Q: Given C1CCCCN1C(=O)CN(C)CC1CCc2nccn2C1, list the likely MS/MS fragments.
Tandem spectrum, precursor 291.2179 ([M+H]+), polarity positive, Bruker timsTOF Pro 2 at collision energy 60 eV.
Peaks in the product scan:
70.066 2 C4H8N+
81.045 7 C4H5N2+
82.053 2 C4H6N2+
84.081 16 C5H10N+
92.050 3 C6H6N+
98.097 100 C6H12N+
106.065 2 C7H8N+
107.061 4 C6H7N2+
119.061 7 C7H7N2+
120.068 4 C7H8N2+
121.076 10 C7H9N2+
123.093 3 C7H11N2+
133.077 14 C8H9N2+
135.092 11 C8H11N2+
